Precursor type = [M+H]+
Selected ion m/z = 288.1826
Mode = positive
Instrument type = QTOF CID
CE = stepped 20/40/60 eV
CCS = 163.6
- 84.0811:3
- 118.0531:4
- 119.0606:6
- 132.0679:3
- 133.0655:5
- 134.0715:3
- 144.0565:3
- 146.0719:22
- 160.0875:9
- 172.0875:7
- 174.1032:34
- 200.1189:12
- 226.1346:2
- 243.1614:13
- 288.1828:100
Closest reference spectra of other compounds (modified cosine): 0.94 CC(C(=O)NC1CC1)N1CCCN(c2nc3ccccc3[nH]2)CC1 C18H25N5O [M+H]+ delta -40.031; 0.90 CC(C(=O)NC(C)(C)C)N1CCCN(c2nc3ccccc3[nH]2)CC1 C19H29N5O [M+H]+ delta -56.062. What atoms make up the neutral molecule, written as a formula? C15H21N5O. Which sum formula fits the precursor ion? C15H22N5O+. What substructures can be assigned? amide, tertiary amine, benzene ring, imidazole. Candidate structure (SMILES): CC(C(N)=O)N1CCCN(c2nc3ccccc3[nH]2)CC1.
